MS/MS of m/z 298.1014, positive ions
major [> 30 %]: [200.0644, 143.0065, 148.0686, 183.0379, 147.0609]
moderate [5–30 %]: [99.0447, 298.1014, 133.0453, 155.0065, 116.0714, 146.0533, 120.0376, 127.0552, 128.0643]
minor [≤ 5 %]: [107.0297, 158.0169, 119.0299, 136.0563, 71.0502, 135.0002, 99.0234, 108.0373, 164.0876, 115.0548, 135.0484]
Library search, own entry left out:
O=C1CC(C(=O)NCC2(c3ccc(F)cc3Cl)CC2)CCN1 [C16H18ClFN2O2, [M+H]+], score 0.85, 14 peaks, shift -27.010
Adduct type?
[M+H]+
So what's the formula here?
C15H17ClFNO2
MS2 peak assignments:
200.0644 C10H12ClFN+; 148.0686 C10H9F+; 143.0065 C7H5ClF+
Calculate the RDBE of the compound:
7
Top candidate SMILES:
O=C(NCC1(c2ccc(F)cc2Cl)CC1)C1CCOC1
MS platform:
Bruker timsTOF Pro 2
Collision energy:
20/40/60 eV combined
CCS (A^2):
163.8
